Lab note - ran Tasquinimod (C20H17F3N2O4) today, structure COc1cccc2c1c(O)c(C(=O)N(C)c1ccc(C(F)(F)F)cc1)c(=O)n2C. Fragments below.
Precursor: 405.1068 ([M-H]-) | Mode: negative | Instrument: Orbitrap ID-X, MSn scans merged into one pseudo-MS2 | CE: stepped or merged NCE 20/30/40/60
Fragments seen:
87.0239 ... 2 <C7H3->; 102.0348 ... 17 <C7H4N->; 107.0302 ... 3 <C7H4F->; 122.0410 ... 22; 142.0473 ... 64 <C7H6F2N->; 154.0473 ... 33 <C8H6F2N->; 161.0219 ... 3; 174.0534 ... 100 <C8H7F3N->; 405.1051 ... 54 <C20H16F3N2O4->
